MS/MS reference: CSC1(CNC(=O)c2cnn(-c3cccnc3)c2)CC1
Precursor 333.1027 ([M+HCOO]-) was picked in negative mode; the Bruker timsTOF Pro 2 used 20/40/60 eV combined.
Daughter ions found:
mid-size peaks at m/z 93.0452, 117.0452, 144.0564 [C8H6N3-], 260.0858 [C13H14N3OS-].
big peaks at m/z 287.0966 [C14H15N4OS-].
Ion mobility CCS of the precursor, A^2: 177.7
